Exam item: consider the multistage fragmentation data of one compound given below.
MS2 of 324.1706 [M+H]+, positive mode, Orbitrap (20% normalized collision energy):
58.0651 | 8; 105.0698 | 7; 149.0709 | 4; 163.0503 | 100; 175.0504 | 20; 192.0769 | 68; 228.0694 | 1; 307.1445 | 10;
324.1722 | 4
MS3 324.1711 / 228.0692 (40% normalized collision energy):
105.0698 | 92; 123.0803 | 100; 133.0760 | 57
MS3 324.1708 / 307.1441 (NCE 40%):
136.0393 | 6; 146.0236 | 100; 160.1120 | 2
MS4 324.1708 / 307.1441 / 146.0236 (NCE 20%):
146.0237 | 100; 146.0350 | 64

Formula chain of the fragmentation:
C19H22N3O2+, minus C3H14NO2 gives C16H8N2+
C19H22N3O2+, minus H3N gives C19H19N2O2+, minus C11H15N gives C8H4NO2+
Formula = C19H21N3O2
Smiles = CC1(C)CN(C(=O)Nc2cccc(C(N)=O)c2)C1c1ccccc1
